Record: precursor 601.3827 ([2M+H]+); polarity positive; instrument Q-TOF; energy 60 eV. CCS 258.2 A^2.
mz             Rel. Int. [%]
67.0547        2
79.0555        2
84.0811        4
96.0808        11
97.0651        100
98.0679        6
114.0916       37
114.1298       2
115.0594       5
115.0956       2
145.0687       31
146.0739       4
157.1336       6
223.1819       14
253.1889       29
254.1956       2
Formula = C15H28N2O2S
Smiles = CSC1(CNC(=O)NCC2(C)CCCC2)CCOCC1
Name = 3-[(1-methylcyclopentyl)methyl]-1-{[4-(methylsulfanyl)oxan-4-yl]methyl}urea
